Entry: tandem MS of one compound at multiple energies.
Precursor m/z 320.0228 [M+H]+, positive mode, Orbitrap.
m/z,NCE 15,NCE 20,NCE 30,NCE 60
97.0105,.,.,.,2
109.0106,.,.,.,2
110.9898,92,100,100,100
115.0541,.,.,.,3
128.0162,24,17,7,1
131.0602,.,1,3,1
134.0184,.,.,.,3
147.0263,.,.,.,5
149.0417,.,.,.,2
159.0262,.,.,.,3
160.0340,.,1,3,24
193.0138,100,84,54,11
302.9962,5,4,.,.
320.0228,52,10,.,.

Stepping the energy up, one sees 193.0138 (C10H9S2+) lose its lead to 110.9898 (C5H3OS+).
FRAGMENTS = 193.0138 C10H9S2+, 128.0162 C5H6NOS+, 110.9898 C5H3OS+
FORMULA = C15H13NOS3
SMILES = O=C(NCCc1ccc(-c2cccs2)s1)c1cccs1
